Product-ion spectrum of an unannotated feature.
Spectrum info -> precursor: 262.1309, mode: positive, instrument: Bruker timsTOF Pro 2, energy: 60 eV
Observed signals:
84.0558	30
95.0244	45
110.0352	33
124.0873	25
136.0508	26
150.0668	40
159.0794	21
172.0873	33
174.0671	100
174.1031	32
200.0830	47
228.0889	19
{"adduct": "[M+H]+", "neutral_mass": "261.1226", "precursor_ion": "C12H16N5O2+", "formula": "C12H15N5O2", "smiles": "CC(C)(C)c1cc(NC(=O)c2ccc(=O)[nH]n2)[nH]n1"}
